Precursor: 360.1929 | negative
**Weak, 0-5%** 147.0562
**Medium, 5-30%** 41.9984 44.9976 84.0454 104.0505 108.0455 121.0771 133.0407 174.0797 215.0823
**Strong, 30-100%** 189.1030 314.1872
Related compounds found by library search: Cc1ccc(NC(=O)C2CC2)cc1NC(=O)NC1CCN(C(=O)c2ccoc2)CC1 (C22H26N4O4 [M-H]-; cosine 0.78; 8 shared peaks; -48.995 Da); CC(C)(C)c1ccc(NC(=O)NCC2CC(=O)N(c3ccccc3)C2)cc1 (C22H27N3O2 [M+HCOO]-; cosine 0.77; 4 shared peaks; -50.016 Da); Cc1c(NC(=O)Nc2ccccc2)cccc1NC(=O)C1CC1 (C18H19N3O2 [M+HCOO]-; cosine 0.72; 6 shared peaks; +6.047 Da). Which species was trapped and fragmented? [M+HCOO]-. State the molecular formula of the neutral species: C18H25N3O2. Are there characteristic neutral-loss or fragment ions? 41.9984 = cyanate. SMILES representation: Cc1ccc(NC(=O)NC2CCCCC2)cc1NC(=O)C1CC1. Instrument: Orbitrap ID-X, MSn scans merged into one pseudo-MS2. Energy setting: merged NCE 15/20/40/60.
